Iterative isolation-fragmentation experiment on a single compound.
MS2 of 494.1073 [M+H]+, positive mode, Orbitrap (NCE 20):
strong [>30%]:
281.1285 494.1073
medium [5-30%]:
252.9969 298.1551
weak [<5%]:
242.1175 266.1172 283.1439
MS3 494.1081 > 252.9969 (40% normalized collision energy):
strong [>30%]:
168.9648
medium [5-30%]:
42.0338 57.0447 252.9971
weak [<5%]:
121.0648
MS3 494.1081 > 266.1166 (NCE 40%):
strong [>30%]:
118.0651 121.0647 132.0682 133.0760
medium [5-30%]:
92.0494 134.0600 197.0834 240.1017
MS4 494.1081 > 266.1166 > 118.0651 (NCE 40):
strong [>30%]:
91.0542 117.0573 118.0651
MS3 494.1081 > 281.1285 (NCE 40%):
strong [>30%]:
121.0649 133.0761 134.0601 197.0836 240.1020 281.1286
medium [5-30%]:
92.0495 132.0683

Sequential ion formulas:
C25H25BrN3O3+ -(C15H15NO2)-> C10H10BrN2O+
C25H25BrN3O3+ -(C8H9BrN2O)-> C17H16NO2+ -(C9H8O2)-> C8H8N+
C25H25BrN3O3+ -(C8H8BrNO)-> C17H17N2O2+
1. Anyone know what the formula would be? C25H24BrN3O3
2. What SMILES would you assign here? O=C(Cc1ccc(Br)cc1)NN=C(C)c1ccc(NC(=O)Cc2ccc(OC)cc2)cc1
